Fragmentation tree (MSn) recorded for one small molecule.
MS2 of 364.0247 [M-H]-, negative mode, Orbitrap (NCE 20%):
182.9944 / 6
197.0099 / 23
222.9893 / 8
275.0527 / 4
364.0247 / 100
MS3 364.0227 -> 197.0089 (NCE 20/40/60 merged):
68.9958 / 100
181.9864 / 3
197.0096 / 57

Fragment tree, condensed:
C14H11Cl2F3N3O- -(C8H6ClNO)-> C6H5ClF3N2-
Question: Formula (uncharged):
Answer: C14H12Cl2F3N3O
Question: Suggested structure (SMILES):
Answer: Cc1cccc(NC(=O)Cn2nc(C(F)(F)F)c(Cl)c2C)c1Cl
